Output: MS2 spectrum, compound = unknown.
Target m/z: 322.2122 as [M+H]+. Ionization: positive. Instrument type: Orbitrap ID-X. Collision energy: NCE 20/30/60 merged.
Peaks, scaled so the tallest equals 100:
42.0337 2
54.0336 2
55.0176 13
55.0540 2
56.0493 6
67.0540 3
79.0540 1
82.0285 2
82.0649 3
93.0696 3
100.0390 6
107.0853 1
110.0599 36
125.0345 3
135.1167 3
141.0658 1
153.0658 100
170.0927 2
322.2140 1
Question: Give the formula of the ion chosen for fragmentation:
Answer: C17H28N3O3+
Question: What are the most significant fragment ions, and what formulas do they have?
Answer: 153.0658 C7H9N2O2+, 110.0599 C6H8NO+, 55.0176 C3H3O+
Question: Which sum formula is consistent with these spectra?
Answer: C17H27N3O3
Question: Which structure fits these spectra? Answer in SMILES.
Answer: CCn1cc(CNC(=O)CCCC2CCCCC2)c(=O)[nH]c1=O
